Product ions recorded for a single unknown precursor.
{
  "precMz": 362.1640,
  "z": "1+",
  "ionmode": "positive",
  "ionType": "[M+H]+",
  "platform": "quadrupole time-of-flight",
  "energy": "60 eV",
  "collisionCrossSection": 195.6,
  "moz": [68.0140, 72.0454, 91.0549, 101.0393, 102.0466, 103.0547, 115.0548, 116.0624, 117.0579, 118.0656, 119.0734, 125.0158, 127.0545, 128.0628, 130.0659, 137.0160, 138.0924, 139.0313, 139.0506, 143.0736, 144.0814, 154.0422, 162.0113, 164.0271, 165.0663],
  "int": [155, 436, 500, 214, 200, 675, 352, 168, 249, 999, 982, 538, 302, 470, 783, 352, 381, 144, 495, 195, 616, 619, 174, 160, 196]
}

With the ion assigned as [M+H]+, the free molecule has mass 362.1640 - 1.0073 = 361.1567.
Formula: C19H24ClN3O2, +2.8 ppm, RDBE 9 (one of 68 candidates at 10 ppm).
Fragment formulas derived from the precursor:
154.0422 C8H9ClN+, loss of C11H16N2O2
144.0814 C10H10N+, loss of C9H15ClN2O2
130.0659 C9H8N+, loss of C10H17ClN2O2
125.0158 C7H6Cl+, loss of C12H19N3O2; chlorobenzyl
119.0734 C8H9N+, loss of C11H16ClN2O2
118.0656 C8H8N+, loss of C11H17ClN2O2
103.0547 C8H7+, loss of C11H18ClN3O2
Explained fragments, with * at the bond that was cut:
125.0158 *C(*)c1ccccc1Cl
What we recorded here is 3-(2-chlorophenyl)-1-[3-(pentan-3-yl)-1,2-oxazole-5-carbonyl]piperazine, with formula C19H24ClN3O2 and SMILES CCC(CC)c1cc(C(=O)N2CCNC(c3ccccc3Cl)C2)on1.
